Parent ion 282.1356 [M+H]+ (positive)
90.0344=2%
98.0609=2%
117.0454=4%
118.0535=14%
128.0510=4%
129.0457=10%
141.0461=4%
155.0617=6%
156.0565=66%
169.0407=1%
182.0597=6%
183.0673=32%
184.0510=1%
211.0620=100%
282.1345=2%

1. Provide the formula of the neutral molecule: C15H15N5O
2. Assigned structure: N#Cc1cnn(-c2ccc(C(=O)N3CCCC3)cc2)c1N
3. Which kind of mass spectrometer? Bruker timsTOF Pro 2
4. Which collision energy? 40 eV
5. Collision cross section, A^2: 173.9
